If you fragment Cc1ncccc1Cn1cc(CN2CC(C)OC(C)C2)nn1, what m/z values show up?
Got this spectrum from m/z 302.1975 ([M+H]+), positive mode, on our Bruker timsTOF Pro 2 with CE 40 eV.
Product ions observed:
30-100%: [106.0658, 128.1079, 158.0850, 159.0925]
5-30%: [117.0581, 79.0549, 143.0613, 144.0690]
Collision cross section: 178.6
